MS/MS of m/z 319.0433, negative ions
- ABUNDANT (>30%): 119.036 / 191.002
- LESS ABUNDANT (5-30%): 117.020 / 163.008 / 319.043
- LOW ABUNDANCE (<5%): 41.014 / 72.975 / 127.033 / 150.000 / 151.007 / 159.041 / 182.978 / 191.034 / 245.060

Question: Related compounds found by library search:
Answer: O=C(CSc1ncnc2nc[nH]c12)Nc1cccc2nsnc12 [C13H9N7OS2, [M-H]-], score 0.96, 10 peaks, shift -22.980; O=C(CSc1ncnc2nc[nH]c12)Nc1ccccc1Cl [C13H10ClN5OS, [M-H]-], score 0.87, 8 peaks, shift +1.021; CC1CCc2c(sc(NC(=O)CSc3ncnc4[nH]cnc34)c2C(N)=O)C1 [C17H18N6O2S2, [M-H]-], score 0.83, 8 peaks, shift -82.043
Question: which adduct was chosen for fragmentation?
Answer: [M-H]-
Question: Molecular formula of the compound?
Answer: C12H12N6OS2
Question: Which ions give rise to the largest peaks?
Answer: 191.002 C7H3N4OS-; 119.036 C5H3N4-; 117.020 C5HN4-
Question: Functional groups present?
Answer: amide; thioether; imidazole; thiazole; pyrimidine
Question: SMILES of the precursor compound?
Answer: c1(SCC(=O)Nc2nc(C)c(C)s2)ncnc2nc[nH]c12
Question: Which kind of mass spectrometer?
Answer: Orbitrap ID-X
Question: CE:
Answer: NCE 20/30/60 merged
